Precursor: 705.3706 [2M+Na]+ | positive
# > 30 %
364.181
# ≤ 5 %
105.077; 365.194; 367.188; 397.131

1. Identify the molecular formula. C20H24FN3O
2. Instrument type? Bruker timsTOF Pro 2
3. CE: 60 eV
4. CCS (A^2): 267.4
